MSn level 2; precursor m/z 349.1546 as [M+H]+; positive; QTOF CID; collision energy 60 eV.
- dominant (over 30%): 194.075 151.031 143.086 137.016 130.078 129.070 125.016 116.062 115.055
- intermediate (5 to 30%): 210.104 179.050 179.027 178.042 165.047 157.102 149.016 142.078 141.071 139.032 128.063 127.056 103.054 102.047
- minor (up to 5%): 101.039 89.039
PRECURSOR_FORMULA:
C16H22ClN6O+
Which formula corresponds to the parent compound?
C16H21ClN6O
functional_groups:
urea; benzene ring; piperidine; aryl chloride
Proposed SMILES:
Cn1nnc(CNC(=O)N2CCC(C)(c3ccc(Cl)cc3)CC2)n1
